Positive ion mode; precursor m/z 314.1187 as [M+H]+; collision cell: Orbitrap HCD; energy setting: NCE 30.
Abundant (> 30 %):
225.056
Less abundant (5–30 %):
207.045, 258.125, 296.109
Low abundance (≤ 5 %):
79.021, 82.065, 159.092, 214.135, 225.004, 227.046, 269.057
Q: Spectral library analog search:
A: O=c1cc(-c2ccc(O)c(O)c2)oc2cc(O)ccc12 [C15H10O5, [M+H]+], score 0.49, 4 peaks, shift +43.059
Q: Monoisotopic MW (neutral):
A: 313.1103
Q: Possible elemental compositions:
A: C10H17F6NO3 (+0.5 ppm), C15H17F2NO4 (-3.6 ppm), C21H15NO2 (+3.7 ppm); 24 CHNOPSFCl formulas within 5 ppm
Q: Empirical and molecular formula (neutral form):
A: C21H15NO2
Q: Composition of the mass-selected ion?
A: C21H16NO2+
Q: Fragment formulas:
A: 296.109 C21H14NO+, 207.045 C14H7O2+
Q: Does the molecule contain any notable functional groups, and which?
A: amide, ketone, benzene ring
Q: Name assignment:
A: N-(3-methylphenyl)-9-oxo-9H-fluorene-1-carboxamide
Q: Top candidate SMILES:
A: Cc1cccc(NC(=O)c2cccc3c2C(=O)c2ccccc2-3)c1
